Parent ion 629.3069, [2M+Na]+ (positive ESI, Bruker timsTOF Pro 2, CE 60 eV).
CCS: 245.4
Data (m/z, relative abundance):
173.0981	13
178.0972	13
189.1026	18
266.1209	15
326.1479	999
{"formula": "C16H21N3O3", "fragments": "326.1479 C16H21N3NaO3+", "smiles": "O=C(CC1CCCCO1)Nc1ccc(N2CCCC2=O)cn1"}
